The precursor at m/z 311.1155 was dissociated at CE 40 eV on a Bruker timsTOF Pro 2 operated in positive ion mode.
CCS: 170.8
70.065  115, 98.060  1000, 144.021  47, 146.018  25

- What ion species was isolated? [M+H]+
- What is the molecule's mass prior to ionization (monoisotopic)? 310.1084
- Best-fit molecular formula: C15H19ClN2O3
- Annotate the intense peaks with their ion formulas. 144.021 C6H7ClNO+; 98.060 C5H8NO+; 70.065 C4H8N+
- Compound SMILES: C1CCC(=O)NC1C(=O)Nc1cccc(Cl)c1OC(C)C
